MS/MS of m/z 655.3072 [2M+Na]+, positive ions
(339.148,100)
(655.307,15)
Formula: C18H21FN2O2
Rdbe: 9
Instrument: Bruker timsTOF Pro 2
Collision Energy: 20 eV
Ccs: 263.5
